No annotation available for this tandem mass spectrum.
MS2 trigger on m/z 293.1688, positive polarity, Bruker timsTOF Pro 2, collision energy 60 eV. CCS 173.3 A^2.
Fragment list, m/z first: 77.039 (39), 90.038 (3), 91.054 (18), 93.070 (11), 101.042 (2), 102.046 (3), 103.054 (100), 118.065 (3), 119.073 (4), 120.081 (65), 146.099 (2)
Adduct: [M+H]+
Diagnostic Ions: 120.081 = phenylalanine immonium, 91.054 = benzyl/tropylium, 77.039 = phenyl
Formula: C16H24N2OS
Groups: amide, primary amine, thioether, benzene ring
Smiles: CC(C)C1CN(C(=O)C(N)Cc2ccccc2)CCS1
